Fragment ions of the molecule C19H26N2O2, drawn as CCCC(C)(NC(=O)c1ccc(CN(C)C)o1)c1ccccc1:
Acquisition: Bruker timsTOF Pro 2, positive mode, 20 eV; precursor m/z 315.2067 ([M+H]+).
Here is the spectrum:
105.070:3[C8H9+] 124.040:24[C6H6NO2+] 126.092:2[C7H12NO+] 147.117:3[C11H15+] 157.065:100[C11H9O+] 169.098:9[C8H13N2O2+] 209.133:3 227.143:2 242.153:2[C16H20NO+] 270.150:33[C17H20NO2+] 315.208:4[C19H27N2O2+]
